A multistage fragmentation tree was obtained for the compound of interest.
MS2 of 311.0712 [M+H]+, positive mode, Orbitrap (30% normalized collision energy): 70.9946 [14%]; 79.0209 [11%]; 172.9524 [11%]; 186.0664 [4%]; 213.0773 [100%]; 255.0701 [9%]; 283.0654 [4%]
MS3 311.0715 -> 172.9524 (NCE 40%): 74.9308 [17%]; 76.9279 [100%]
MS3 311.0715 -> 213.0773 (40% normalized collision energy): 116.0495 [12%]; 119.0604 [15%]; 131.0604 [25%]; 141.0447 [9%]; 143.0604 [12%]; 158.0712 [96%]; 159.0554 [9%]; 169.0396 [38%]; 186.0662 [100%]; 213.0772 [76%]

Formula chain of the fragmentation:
C14H11N6OS+ -(C3H2N2S)-> C11H9N4O+
1. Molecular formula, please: C14H10N6OS
2. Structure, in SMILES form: O=c1c2cnn(-c3ccccc3)c2ncn1Cc1csnn1
